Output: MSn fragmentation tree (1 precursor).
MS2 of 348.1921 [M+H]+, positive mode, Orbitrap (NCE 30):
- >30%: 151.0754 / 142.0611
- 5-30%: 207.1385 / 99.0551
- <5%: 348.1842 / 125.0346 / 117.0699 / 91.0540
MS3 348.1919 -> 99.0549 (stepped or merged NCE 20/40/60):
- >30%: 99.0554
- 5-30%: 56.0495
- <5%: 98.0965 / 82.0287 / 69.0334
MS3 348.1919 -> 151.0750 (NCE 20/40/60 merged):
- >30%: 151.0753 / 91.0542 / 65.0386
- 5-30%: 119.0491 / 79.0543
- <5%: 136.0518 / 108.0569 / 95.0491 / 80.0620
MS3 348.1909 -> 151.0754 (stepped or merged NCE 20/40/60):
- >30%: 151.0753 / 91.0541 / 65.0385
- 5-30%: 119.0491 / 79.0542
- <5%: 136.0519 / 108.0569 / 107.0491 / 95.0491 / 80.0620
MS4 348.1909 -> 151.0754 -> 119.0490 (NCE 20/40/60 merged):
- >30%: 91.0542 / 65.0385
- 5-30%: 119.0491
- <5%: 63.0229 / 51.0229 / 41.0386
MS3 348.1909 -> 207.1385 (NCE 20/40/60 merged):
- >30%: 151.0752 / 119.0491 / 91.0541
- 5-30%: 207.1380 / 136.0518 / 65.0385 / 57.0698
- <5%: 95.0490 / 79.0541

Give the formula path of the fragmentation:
C18H26N3O4+ -(C14H19NO3)-> C4H7N2O+
C18H26N3O4+ -(C9H15N3O2)-> C9H11O2+ -(CH4O)-> C8H7O+
C18H26N3O4+ -(C5H7N3O2)-> C13H19O2+
{"formula": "C18H25N3O4", "smiles": "CCCCOc1ccc(C(C)NC(=O)c2cc(=O)[nH]n2C)cc1OC"}
